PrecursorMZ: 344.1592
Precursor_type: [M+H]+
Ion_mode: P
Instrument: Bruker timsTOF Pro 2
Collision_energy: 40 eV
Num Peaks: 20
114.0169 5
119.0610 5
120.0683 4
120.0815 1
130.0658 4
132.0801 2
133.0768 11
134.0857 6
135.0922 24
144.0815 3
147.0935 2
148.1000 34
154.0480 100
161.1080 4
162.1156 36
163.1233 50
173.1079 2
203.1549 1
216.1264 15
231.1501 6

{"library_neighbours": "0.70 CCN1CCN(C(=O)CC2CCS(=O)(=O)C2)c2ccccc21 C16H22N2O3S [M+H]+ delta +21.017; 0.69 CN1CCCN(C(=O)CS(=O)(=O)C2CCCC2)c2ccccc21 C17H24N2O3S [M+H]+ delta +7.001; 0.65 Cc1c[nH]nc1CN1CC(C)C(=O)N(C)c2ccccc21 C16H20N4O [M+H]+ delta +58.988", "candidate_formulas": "C14H25F3NO3P (-1.4 ppm), C10H25N5O6S (-1.8 ppm), C16H20F3N3O2 (+3.4 ppm), C19H19F2N3O (+6.7 ppm), C12H27FN3O3PS (+7.1 ppm); 50 CHNOPSFCl formulas within 10 ppm", "formula": "C16H20F3N3O2", "fragments": "163.1233 C10H15N2+, 162.1156 C10H14N2+, 154.0480 C5H7F3NO+", "smiles": "CN1CCCN(C(=O)C(C)(C)NC(=O)C(F)(F)F)c2ccccc21"}
